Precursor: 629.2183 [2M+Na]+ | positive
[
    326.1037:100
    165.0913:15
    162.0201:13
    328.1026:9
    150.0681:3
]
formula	C13H21NO5S
groups	methoxy; sulfonamide; benzene ring
smiles	COCCS(=O)(=O)NC(C)c1cc(OC)ccc1OC
instrument	Bruker timsTOF Pro 2
collision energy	stepped 20/40/60 eV
ccs	243.9
